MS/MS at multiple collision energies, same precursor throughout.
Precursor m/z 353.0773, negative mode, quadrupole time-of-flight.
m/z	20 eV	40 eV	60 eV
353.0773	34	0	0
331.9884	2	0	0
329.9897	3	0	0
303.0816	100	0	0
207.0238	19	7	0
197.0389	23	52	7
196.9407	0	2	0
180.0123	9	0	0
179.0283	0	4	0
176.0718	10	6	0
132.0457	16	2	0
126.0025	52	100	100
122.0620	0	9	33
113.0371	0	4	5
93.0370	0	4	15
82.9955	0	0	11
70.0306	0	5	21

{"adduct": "[M-H]-", "fragments": "303.0816 C15H15N2O3S-, 197.0389 C8H9N2O2S-, 176.0718 C10H10NO2-, 132.0457 C8H6NO-, 70.0306 C3H4NO-", "formula": "C16H16F2N2O3S", "smiles": "O=C(CCNC(=O)c1ccsc1)NCc1ccccc1OC(F)F", "name": "N-{[2-(difluoromethoxy)phenyl]methyl}-3-[(thiophen-3-yl)formamido]propanamide"}
